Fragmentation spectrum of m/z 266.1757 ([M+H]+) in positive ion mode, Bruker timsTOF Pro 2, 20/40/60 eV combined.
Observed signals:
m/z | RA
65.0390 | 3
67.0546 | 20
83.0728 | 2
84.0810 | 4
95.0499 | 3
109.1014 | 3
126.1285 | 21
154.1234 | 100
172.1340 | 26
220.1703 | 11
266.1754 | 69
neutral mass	265.1678
precursor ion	C15H24NO3+
fragments	172.1340 C9H18NO2+; 154.1234 C9H16NO+; 126.1285 C8H16N+
diagnostic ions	84.0810 = tetrahydropyridinium (piperidine type)
formula	C15H23NO3
smiles	OC(=O)C(C)(C)C1CCCN(C(=O)C2CC=CC2)C1
name	2-[1-(cyclopent-3-ene-1-carbonyl)piperidin-3-yl]-2-methylpropanoic acid
